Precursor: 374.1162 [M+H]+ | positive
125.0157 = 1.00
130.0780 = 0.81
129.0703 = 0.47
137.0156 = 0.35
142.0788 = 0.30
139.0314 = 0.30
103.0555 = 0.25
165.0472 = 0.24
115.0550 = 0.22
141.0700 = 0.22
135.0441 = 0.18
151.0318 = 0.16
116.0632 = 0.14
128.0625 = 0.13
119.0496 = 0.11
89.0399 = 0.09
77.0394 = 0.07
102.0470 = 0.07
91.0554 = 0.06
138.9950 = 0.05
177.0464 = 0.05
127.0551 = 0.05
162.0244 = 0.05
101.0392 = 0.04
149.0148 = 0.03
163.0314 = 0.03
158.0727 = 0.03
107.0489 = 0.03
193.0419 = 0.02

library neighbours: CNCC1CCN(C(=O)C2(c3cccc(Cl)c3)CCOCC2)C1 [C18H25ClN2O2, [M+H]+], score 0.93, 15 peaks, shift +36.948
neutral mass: 373.1081
formula: C20H20ClNO4
smiles: O=C(O)c1cccc(CNC(=O)C2(c3cccc(Cl)c3)CCOCC2)c1
name: 3-({[4-(3-chlorophenyl)oxan-4-yl]formamido}methyl)benzoic acid
instrument: Bruker timsTOF Pro 2
collision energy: 60 eV
ccs: 184.0
